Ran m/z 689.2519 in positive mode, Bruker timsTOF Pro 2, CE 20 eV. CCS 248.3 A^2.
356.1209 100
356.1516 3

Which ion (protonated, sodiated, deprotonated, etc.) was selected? [2M+Na]+. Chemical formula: C17H20FN3OS.
